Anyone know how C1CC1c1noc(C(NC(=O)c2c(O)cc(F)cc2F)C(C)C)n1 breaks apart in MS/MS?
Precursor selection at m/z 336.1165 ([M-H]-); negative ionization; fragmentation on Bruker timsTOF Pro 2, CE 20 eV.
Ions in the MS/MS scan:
Big peaks	336.117 [C16H16F2N3O3-]
Mid-size peaks	129.016 [C6H3F2O-]; 152.999; 154.011 [C7H2F2NO-]; 226.069 [C11H10F2NO2-]; 251.065; 269.075
